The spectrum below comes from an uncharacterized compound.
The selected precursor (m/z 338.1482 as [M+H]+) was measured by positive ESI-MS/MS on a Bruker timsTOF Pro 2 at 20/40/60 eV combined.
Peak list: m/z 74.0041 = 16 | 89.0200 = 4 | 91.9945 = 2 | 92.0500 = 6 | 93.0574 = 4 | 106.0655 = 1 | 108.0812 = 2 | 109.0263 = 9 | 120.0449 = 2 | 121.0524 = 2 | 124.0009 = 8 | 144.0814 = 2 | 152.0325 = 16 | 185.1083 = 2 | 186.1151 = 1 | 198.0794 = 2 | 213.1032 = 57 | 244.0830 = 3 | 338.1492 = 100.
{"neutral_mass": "337.1402", "formula": "C17H18F3N3O", "groups": "amide; pyridine; trifluoromethyl", "smiles": "Cc1c(C(=O)N2CCC2C(F)(F)F)cc(C)n1Cc1ccncc1"}
